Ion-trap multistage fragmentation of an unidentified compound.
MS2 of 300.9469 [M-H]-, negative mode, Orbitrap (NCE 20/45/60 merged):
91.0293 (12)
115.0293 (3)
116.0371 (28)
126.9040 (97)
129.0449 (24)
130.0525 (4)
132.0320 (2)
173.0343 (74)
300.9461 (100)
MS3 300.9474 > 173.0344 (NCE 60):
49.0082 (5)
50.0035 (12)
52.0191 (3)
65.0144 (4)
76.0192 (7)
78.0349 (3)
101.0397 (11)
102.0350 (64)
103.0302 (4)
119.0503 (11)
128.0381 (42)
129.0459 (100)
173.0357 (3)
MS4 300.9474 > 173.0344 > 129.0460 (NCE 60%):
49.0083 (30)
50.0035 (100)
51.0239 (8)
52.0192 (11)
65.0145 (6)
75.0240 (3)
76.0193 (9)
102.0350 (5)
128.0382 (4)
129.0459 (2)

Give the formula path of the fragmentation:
C9H6IN2O2- -(HI)-> C9H5N2O2- -(CO2)-> C8H5N2-
Molecular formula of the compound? C9H7IN2O2
In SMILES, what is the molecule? COC(=O)c1cc2[nH]ncc2cc1I
Annotated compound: Methyl 5-iodo-1H-indazole-6-carboxylate
